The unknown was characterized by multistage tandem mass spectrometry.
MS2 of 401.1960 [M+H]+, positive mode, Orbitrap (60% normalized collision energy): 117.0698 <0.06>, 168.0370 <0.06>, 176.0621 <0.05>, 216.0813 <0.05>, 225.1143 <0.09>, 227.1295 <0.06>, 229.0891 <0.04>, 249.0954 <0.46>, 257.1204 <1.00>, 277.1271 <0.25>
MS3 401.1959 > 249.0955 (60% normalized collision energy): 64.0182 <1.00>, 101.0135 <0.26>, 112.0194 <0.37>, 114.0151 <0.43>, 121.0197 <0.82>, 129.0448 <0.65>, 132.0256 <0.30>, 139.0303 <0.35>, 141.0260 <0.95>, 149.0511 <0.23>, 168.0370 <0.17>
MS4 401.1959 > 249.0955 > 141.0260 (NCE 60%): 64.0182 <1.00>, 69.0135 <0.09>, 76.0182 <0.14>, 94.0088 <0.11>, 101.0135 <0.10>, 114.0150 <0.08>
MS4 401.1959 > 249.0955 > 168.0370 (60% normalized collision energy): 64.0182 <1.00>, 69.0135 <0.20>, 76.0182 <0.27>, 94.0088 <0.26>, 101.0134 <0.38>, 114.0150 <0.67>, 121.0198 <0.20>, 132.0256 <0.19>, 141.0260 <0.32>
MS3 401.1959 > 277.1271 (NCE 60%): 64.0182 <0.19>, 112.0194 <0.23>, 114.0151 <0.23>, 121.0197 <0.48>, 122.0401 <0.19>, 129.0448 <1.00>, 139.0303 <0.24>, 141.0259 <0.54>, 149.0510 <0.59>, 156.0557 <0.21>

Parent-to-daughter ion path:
C22H24F3N4+ -(C10H13F)-> C12H11F2N4+ -(C5H7N)-> C7H4F2N3+
C22H24F3N4+ -(C8H9F)-> C14H15F2N4+
- What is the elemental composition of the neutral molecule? C22H23F3N4
- Annotation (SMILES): FC(F)(F)c1c(N2CCC(c3ccccc3)CC2)ccn2c(CC3CC3)nnc12
